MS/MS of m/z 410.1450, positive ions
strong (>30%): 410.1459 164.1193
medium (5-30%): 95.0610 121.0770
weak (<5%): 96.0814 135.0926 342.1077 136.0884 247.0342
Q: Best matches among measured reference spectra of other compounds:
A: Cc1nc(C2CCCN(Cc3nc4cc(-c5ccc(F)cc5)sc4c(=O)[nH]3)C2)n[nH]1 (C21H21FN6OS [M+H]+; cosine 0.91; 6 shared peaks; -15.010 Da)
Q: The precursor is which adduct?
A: [M+H]+
Q: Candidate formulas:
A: C12H29ClN3O8P (-0.9 ppm), C21H20FN5OS (+1.1 ppm), C10H20ClF4N9O2 (+3.1 ppm), C16H17F6N5O (+9.8 ppm), C15H25F2N5O2S2 (-9.9 ppm); 156 CHNOPSFCl formulas within 10 ppm
Q: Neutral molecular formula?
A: C21H20FN5OS
Q: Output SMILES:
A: O=c1[nH]c(CN2CCCC(c3ncc[nH]3)C2)nc2cc(-c3ccc(F)cc3)sc12
Q: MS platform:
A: Bruker timsTOF Pro 2
Q: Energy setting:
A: stepped 20/40/60 eV
Q: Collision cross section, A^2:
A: 200.1
